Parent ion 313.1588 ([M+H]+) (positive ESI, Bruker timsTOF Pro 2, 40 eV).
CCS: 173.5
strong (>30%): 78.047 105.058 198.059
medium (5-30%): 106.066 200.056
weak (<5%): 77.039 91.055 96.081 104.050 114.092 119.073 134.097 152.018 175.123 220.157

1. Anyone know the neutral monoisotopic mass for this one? 312.1508
2. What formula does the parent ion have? C15H25N2O3S+
3. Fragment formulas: 220.157 C13H20N2O+; 198.059 C9H12NO2S+; 106.066 C7H8N+; 105.058 C7H7N+; 78.047 C6H6+
4. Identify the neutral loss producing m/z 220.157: C2H5O2S
5. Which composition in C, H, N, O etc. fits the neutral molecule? C15H24N2O3S
6. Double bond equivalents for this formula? 5
7. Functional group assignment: tertiary amine, aniline nitrogen, sulfonamide, benzene ring, morpholine
8. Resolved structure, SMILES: CCS(=O)(=O)Nc1cccc(CN2CC(C)OC(C)C2)c1
